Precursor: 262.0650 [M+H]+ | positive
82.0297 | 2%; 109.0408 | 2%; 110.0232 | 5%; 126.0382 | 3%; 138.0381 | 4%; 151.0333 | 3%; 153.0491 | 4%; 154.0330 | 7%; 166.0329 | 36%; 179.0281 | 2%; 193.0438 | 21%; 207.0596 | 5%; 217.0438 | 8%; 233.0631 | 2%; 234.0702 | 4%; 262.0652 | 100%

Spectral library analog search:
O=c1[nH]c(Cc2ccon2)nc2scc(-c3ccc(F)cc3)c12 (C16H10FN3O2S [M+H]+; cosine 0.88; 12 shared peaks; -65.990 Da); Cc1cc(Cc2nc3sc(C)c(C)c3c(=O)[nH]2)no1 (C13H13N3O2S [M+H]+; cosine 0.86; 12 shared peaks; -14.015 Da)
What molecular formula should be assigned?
C12H11N3O2S
Neutral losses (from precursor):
CO (carbon monoxide) to 234.0702
Connectivity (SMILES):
Cc1sc2nc(Cc3ccon3)[nH]c(=O)c2c1C
Instrument:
Bruker timsTOF Pro 2
Which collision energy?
20/40/60 eV combined
CCS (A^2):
153.2
